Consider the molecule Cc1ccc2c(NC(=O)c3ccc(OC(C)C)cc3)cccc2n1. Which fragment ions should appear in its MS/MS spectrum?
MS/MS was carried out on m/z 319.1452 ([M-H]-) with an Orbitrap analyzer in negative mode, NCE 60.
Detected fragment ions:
strong (>30%)	275.083
medium (5-30%)	41.998	92.026	232.077	247.088
weak (<5%)	93.035
